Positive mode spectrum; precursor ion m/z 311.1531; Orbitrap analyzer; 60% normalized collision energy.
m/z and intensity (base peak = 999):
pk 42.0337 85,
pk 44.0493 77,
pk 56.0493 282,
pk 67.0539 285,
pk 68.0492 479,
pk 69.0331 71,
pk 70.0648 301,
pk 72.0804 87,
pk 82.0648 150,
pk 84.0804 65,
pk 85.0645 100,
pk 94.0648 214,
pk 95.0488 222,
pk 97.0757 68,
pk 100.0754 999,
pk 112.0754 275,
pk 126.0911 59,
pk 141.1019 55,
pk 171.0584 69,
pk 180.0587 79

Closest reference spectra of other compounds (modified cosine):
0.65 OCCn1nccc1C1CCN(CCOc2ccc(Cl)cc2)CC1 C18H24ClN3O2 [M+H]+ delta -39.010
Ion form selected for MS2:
[M+H]+
Which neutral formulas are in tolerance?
C14H22N4O2S (-1.7 ppm), C14H19F5N2 (-3.3 ppm), C16H23ClN2O2 (+3.3 ppm), C22H18N2 (-3.8 ppm), C15H23N2O3P (+3.9 ppm); 13 CHNOPSFCl formulas within 5 ppm
What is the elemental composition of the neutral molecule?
C14H22N4O2S
Determine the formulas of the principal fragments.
112.0754 C6H10NO+; 100.0754 C5H10NO+; 95.0488 C6H7O+; 94.0648 C6H8N+; 70.0648 C4H8N+; 68.0492 C4H6N+; 67.0539 C5H7+; 56.0493 C3H6N+
Q: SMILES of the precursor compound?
C1COCCN1C1CN(c2nc(C3CCOCC3)ns2)C1
